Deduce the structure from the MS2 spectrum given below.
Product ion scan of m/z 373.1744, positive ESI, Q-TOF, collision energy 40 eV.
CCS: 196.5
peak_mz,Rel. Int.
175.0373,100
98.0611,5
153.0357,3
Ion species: [M+H]+
Neutral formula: C18H23F3N2O3
Elucidated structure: CC(C)Oc1ccc(CNC(=O)CC2CCCC(=O)N2)c(C(F)(F)F)c1
